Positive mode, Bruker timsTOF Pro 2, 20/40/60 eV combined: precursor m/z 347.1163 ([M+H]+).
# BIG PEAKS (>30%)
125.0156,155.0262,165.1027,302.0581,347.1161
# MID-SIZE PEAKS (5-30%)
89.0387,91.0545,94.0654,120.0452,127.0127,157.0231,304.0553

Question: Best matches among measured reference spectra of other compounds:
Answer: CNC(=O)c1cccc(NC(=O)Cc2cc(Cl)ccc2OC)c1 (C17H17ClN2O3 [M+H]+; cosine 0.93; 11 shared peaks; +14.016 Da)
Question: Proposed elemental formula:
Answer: C18H19ClN2O3
Question: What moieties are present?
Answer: amide, methoxy, benzene ring, aryl chloride
Question: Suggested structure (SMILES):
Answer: c1(CC(=O)Nc2cccc(C(=O)NCC)c2)cc(Cl)ccc1OC
Question: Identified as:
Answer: 3-[2-(5-chloro-2-methoxyphenyl)acetamido]-N-ethylbenzamide
